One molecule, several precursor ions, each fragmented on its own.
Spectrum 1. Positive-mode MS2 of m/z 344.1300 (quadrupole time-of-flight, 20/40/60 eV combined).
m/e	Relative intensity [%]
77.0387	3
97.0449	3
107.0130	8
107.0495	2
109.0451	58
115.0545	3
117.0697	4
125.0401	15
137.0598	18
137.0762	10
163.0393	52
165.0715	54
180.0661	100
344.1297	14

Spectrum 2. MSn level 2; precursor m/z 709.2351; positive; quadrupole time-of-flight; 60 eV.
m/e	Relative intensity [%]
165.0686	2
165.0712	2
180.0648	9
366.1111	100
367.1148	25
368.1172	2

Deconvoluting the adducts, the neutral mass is 343.1227 from 344.1300 as [M+H]+, 343.1229 from 709.2351 as [2M+Na]+.
Give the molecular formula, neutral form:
C19H18FNO4
Dominant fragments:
from the [2M+Na]+ precursor, 366.1111 C19H18FNNaO4+, 180.0648 C9H10NO3+
SMILES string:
O=C(NC1CCCOc2ccc(F)cc21)c1cccc2c1OCCO2
